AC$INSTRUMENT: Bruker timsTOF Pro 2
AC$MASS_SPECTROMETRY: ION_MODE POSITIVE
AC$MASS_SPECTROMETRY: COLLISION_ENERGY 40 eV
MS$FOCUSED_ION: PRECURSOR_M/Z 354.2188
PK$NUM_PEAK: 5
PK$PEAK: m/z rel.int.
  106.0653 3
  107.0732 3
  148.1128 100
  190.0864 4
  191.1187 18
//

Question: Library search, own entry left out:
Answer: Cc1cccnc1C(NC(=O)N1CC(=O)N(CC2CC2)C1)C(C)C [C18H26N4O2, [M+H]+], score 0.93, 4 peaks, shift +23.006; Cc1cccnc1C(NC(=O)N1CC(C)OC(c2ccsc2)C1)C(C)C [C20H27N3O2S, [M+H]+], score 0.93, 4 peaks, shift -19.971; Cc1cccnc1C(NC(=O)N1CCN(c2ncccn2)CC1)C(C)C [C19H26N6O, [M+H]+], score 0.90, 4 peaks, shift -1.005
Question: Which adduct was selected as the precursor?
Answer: [M+H]+
Question: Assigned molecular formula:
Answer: C21H27N3O2
Question: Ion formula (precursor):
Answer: C21H28N3O2+
Question: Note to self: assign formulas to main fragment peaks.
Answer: 191.1187 C11H15N2O+, 190.0864 C11H12NO2+, 148.1128 C10H14N+
Question: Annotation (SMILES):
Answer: Cc1cccnc1C(NC(=O)N1CCOCC1c1ccccc1)C(C)C
